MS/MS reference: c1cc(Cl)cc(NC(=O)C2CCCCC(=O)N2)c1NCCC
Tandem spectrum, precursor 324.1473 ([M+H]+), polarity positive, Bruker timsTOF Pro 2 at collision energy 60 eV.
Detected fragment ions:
- (219.0690, 40) = C12H12ClN2+
- (205.0533, 47) = C11H10ClN2+
- (203.0381, 26) = C11H8ClN2+
- (191.0374, 54) = C10H8ClN2+
- (190.0308, 42)
- (166.0300, 33)
- (153.0222, 37) = C7H6ClN2+
- (142.0302, 100) = C9H4NO+
CCS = 179.4
